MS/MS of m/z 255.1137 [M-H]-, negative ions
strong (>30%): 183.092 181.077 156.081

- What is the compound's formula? C15H16N2O2
- Ion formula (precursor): C15H15N2O2-
- What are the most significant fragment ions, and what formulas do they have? 183.092 C12H11N2-, 181.077 C12H9N2-, 156.081 C11H10N-
- Structure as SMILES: CCN1CCc2nc3ccccc3c(C(=O)O)c2C1
- Instrument: Orbitrap ID-X
- CE: NCE 60
